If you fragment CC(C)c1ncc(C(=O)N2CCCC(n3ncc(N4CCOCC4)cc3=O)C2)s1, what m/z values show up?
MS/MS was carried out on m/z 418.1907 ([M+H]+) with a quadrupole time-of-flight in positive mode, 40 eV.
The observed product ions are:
126.038/17,154.033/100,182.093/13
237.106/32,291.146/17,335.118/3
418.192/16
CCS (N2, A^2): 207.0
